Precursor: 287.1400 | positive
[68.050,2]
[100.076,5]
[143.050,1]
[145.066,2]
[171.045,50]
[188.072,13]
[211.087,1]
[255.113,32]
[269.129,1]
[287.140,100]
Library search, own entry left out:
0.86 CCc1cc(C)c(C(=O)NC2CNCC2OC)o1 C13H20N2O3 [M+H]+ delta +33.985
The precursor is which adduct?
[M+H]+
State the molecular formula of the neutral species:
C16H18N2O3
Neutral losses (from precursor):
CH4O (methanol) to 255.113
Connectivity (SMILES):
COC1CNCC1NC(=O)c1cccc(-c2ccoc2)c1
Instrument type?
Bruker timsTOF Pro 2
Collision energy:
20 eV
